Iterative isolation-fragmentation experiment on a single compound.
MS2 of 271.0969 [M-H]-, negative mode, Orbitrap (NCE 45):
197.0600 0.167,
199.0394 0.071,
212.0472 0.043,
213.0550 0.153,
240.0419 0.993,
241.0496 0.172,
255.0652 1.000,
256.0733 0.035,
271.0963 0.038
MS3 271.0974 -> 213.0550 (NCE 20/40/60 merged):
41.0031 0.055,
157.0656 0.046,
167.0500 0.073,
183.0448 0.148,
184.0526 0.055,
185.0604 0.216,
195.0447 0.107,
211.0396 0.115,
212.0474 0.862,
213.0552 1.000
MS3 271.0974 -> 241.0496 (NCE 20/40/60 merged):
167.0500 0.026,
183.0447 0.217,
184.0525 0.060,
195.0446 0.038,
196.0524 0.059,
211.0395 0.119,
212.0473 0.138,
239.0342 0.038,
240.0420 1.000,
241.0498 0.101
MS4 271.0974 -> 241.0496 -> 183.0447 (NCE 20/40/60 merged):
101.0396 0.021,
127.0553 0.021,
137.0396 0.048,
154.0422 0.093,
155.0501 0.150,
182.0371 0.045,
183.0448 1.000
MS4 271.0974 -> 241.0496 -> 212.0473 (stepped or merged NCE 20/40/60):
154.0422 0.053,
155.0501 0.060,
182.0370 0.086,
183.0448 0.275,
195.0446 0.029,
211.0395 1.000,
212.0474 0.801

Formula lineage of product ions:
C16H15O4- -(C3H6O)-> C13H9O3-
C16H15O4- -(C2H6)-> C14H9O4- -(C2H2O2)-> C12H7O2-
C16H15O4- -(C2H6)-> C14H9O4- -(CHO)-> C13H8O3-
Formula:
C16H16O4
Deduced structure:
COc1cc(C=Cc2ccc(O)c(O)c2)cc(OC)c1
Structure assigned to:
3'-Hydroxypterostilbene
